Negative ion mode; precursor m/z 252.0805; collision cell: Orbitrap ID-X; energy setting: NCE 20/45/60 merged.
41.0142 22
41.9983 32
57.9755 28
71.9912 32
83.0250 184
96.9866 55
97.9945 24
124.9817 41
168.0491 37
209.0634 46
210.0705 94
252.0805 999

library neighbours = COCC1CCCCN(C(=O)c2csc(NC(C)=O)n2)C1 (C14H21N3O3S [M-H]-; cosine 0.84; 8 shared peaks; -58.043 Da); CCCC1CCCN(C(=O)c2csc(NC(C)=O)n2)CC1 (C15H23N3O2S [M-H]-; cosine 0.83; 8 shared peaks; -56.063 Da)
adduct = [M-H]-
neutral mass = 253.0885
formula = C11H15N3O2S
fragments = 210.0705 C9H12N3OS-, 124.9817 C4HN2OS-, 96.9866 C3HN2S-, 41.9983 CNO-
neutral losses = C2H2O (ketene) to 210.0705
groups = amide, piperidine, thiazole
smiles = CC(=O)Nc1nc(C(=O)N2CCCCC2)cs1
